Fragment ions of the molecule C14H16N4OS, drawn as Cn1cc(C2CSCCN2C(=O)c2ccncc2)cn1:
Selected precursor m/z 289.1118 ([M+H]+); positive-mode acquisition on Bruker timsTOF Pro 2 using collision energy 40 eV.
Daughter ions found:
78.0342   0.09
79.0419   0.23
80.0495   0.36
93.0579   0.27
95.0609   0.13
105.0452   0.05
106.0292   0.29
106.0571   0.20
107.0368   0.16
112.0218   0.12
121.0765   0.09
122.0719   0.05
135.0557   1.00
139.0330   0.22
141.0487   0.05
149.0716   0.17
153.0124   0.05
181.0442   0.13
182.0756   0.08
CCS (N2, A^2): 172.6
